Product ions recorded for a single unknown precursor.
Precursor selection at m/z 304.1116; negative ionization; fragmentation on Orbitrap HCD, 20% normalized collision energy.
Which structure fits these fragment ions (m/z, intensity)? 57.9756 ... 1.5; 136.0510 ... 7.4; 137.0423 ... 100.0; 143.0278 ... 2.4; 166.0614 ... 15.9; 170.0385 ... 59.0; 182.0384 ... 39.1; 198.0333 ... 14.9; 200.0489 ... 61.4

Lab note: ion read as [M-H]-, so M = 304.1116 + 1.0073 = 305.1189 Da.
At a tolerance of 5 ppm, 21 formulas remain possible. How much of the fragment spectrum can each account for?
C14H21ClFNO3 -1.7 ppm, 59%
C8H16FN9OS +2.0 ppm, 69%
C15H19N3O2S -3.0 ppm, 100%
Of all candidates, C15H19N3O2S explains the product ions best (-3.0 ppm, RDBE 8).
Breaking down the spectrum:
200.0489 C7H10N3O2S-, loss of C8H8
182.0384 C7H8N3OS-, loss of C8H10O
170.0385 C6H8N3OS-, loss of C9H10O
166.0614 C7H8N3O2-, loss of C8H10S
137.0423 C8H9S-, loss of C7H9N3O2
Parts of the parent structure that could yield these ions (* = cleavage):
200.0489 *Sc1ncc(CO)n1CC(=O)NC
170.0385 *Sc1ncc(*)n1CC(=O)NC
166.0614 *c1ncc(CO)n1CC(=O)NC
137.0423 *SCc1ccccc1C
Record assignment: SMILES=CNC(=O)Cn1c(CO)cnc1SCc1ccccc1C; formula=C15H19N3O2S
